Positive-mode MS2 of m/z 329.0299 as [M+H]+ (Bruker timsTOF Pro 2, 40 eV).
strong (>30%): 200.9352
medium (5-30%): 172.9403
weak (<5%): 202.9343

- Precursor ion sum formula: C13H15BrFN2O2+
- Can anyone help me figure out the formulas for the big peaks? 200.9352 C7H3BrFO+; 172.9403 C6H3BrF+
- What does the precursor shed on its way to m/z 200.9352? C6H12N2O
- Candidate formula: C13H14BrFN2O2
- What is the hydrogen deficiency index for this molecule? 7
- Suggested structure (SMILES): CC1CN(C(=O)c2ccc(F)cc2Br)CC1C(N)=O
